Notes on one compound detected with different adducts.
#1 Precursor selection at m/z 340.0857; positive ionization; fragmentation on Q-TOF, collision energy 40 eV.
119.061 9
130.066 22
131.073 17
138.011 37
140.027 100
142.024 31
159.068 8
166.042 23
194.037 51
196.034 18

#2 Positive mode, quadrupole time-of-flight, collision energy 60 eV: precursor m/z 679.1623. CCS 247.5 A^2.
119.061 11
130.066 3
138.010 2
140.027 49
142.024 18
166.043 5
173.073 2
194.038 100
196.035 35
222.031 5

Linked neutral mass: 339.0784 from 340.0857 as [M+H]+; 339.0775 from 679.1623 as [2M+H]+
FORMULA	C18H14ClN3O2
FRAGMENTS	from the [M+H]+ precursor, 194.037 C10H9ClNO+; 166.042 C9H9ClN+; 140.027 C7H7ClN+; 138.011 C7H5ClN+; 130.066 C9H8N+
SMILES	O=C1CC(c2nc(-c3ccccc3)no2)CN1c1ccccc1Cl
NAME	1-(2-chlorophenyl)-4-(3-phenyl-1,2,4-oxadiazol-5-yl)pyrrolidin-2-one
